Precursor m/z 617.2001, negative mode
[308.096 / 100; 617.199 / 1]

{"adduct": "[2M-H]-", "formula": "C15H19NO4S", "instrument": "Bruker timsTOF Pro 2", "collision_energy": "20 eV", "ccs": "229.5"}
